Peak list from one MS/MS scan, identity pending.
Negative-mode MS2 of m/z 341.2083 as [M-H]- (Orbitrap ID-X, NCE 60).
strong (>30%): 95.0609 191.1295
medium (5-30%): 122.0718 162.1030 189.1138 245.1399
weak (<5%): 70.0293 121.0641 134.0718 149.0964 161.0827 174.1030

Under [M-H]-, neutral M equals 341.2083 + 1.0073 = 342.2156 Da.
Within 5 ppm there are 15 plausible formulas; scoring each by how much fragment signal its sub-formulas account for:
C17H30N2O5 +0.3 ppm, 41%
C18H34N2S2 -2.2 ppm, 50%
C18H26N6O -3.6 ppm, 100%
Second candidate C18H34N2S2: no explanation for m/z 191.1295. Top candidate C18H26N6O: C10H15N4-.
Formula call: C18H26N6O | -3.6 ppm | RDBE 9
MS2 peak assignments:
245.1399 C13H17N4O-, loss of C5H8N2
191.1295 C10H15N4-, loss of C8H10N2O
189.1138 C10H13N4-, loss of C8H12N2O
162.1030 C9H12N3-, loss of C9H13N3O
122.0718 C6H8N3-, loss of C12H17N3O
121.0641 C6H7N3-, loss of C12H18N3O
95.0609 C5H7N2-, loss of C13H18N4O
Explained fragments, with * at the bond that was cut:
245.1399 *CCC(=O)N1CCCC(c2n[nH]c(C3CC3)n2)C1
191.1295 *N1CCCC(c2n[nH]c(C3CC3)n2)C1
189.1138 *N1CCCC(c2n[nH]c(C3CC3)n2)C1
122.0718 *C(*)c1n[nH]c(C2CC2)n1
Answer: 1-[3-(5-CYCLOPROPYL-4H-1,2,4-TRIAZOL-3-YL)PIPERIDIN-1-YL]-3-(3,5-DIMETHYL-1H-PYRAZOL-1-YL)PROPAN-1-ONE; C18H26N6O; Cc1cc(C)n(CCC(=O)N2CCCC(c3n[nH]c(C4CC4)n3)C2)n1
